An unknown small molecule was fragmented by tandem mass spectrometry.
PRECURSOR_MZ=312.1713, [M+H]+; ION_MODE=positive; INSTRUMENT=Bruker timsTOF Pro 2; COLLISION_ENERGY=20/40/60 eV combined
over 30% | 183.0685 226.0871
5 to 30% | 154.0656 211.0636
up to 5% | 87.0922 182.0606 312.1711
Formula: C18H21N3O2
Smiles: COc1cccc(Nc2ccccc2C(=O)N2CCC(N)C2)c1
Name: (3R)-1-{2-[(3-methoxyphenyl)amino]benzoyl}pyrrolidin-3-amine
